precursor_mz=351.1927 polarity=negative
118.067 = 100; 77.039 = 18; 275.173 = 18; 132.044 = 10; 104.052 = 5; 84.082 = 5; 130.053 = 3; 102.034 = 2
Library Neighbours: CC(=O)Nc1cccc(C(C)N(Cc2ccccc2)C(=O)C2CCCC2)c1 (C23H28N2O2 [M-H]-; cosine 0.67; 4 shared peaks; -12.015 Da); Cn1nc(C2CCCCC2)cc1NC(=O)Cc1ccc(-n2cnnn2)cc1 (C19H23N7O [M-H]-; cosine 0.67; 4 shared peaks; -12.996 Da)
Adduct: [M+HCOO]-
Candidate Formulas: C17H26N2O3 (+0.5 ppm), C10H26N8OS (-1.7 ppm), C11H27N6O2P (+3.9 ppm), C17H26F4 (-8.4 ppm), C15H25F3N2O (+8.5 ppm); 14 CHNOPSFCl formulas within 10 ppm
Formula: C17H26N2O3
Fragments: 132.044 C8H6NO-; 118.067 C8H8N-; 104.052 C7H6N-; 84.082 C5H10N-; 77.039 C6H5-
Smiles: CC1(C)CC(NC(=O)NC(CO)c2ccccc2)C(C)(C)O1
Instrument: Bruker timsTOF Pro 2
Collision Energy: 40 eV
Ccs: 190.3
